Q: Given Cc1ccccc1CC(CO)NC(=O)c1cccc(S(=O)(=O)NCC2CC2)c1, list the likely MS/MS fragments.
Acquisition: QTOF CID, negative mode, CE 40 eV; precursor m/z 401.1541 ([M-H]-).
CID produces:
64.9695 [6]
84.0089 [11]
105.0718 [3]
134.0287 [52]
146.0607 [8]
146.0962 [2]
162.0629 [4]
188.0939 [3]
189.0984 [3]
209.0490 [2]
210.0232 [9]
210.0600 [100]
252.0711 [4]
253.0652 [73]
254.0728 [5]
294.0683 [9]
295.0747 [6]
295.0785 [3]
383.1448 [4]
401.1559 [2]
Ion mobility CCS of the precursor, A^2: 195.5
